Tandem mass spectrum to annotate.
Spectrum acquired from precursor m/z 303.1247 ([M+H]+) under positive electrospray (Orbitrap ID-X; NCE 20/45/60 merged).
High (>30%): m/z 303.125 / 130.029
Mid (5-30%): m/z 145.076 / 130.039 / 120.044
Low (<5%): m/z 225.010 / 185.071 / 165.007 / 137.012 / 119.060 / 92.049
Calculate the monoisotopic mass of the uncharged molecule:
302.1168
Which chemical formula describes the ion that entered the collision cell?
C18H15N4O+
What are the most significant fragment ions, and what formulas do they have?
145.076 C9H9N2+; 130.029 C8H4NO+; 120.044 C7H6NO+
Give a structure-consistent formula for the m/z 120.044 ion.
C7H6NO+
To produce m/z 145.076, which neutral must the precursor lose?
C9H6N2O
Best-fit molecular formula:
C18H14N4O
What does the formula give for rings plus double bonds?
14
Substructure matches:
amide, nitrile, benzene ring, imidazole
Connectivity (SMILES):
N#Cc1cccc(C(=O)N2CC(n3cnc4ccccc43)C2)c1
